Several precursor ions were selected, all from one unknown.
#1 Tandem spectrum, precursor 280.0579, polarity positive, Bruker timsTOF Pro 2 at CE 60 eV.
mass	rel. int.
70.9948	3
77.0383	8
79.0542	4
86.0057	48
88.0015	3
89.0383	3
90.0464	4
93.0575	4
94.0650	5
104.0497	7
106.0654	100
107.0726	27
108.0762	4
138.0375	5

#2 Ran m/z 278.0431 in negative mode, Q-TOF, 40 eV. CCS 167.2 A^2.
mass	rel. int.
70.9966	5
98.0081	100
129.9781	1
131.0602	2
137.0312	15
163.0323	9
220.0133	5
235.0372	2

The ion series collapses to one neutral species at 279.0506 from 280.0579 as [M+H]+; 279.0504 from 278.0431 as [M-H]-.
1. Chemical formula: C12H13N3OS2
2. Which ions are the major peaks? from the [M+H]+ precursor, 138.0375 C7H8NS+; 106.0654 C7H8N+; 104.0497 C7H6N+; 86.0057 C3H4NS+; 77.0383 C6H5+
3. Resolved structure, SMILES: Cc1csc(Sc2ccc(NC(N)=O)c(C)c2)n1
